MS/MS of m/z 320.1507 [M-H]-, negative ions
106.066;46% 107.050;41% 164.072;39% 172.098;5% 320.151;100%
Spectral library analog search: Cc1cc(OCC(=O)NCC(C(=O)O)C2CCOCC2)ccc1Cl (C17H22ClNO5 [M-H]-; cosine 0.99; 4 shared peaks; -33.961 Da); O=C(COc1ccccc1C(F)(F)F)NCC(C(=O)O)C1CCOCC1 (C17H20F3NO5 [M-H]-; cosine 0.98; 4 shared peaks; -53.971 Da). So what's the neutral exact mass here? 321.1576. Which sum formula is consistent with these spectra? C17H23NO5. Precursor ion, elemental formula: C17H22NO5-. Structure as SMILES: Cc1ccccc1OCC(=O)NCC(C(=O)O)C1CCOCC1. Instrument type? Bruker timsTOF Pro 2. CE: 20/40/60 eV combined. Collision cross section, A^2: 177.0.
